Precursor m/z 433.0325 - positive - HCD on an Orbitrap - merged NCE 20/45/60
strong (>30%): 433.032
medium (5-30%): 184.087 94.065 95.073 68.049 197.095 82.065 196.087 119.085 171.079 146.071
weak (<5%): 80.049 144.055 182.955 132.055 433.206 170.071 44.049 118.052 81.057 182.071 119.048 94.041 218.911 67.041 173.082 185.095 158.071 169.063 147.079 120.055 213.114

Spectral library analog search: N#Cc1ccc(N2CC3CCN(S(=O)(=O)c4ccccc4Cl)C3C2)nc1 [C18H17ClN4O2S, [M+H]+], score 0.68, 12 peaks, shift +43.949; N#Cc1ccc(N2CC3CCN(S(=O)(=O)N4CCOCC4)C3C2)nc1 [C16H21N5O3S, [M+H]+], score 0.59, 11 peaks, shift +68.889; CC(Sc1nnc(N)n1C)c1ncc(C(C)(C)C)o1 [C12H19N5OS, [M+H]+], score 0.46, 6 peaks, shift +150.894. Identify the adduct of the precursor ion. [M+H]+. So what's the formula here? C18H17BrN4O2S. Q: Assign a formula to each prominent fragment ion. 197.095 C12H11N3+, 184.087 C11H10N3+, 95.073 C6H9N+, 94.065 C6H8N+, 68.049 C4H6N+. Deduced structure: O=S(=O)(c1ccccc1Br)N1CC2CN(c3ccc(C#N)cn3)CC2C1.
